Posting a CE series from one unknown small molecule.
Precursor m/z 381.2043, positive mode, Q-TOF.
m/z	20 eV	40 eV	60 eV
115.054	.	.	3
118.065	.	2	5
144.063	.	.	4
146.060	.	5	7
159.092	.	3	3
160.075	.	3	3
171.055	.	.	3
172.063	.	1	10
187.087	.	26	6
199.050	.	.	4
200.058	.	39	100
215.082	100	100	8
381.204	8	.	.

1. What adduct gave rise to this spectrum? [M+H]+
2. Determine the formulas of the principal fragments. 215.082 C12H11N2O2+; 187.087 C11H11N2O+
3. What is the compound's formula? C20H24N6O2
4. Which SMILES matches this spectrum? COc1ccccc1-c1nn(C)cc1C(=O)N1CCC(Cn2cncn2)CC1
